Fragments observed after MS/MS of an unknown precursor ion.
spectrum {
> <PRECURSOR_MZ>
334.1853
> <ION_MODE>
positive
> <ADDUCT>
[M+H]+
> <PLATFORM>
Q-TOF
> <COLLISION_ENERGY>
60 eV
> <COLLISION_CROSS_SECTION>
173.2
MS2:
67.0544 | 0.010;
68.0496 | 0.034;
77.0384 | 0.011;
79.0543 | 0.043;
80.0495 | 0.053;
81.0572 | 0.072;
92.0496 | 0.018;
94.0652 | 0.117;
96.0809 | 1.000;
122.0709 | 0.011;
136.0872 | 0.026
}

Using [M+H]+, the arithmetic 334.1853 - 1.0073 gives 333.1780 Da for M.
For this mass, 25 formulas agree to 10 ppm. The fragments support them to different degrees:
C14H22F3N5O +1.1 ppm, 100%
C12H27N7S2 +3.3 ppm, 100%
C17H21F2N5 +4.6 ppm, 100%
No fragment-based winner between C14H22F3N5O and C12H27N7S2; C14H22F3N5O is assigned (+1.1 ppm, RDBE 5).
Assigned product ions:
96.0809 C6H10N+, loss of C8H13F3N4O
94.0652 C6H8N+, loss of C8H15F3N4O
80.0495 C5H6N+, loss of C9H17F3N4O
79.0543 C6H7+, loss of C8H16F3N5O
68.0496 C4H6N+, loss of C10H17F3N4O
The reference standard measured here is 2-[4-(4-ethyl-4H-1,2,4-triazol-3-yl)piperidin-1-yl]-N-methyl-N-(2,2,2-trifluoroethyl)acetamide, C14H22F3N5O, CCn1cnnc1C1CCN(CC(=O)N(C)CC(F)(F)F)CC1.
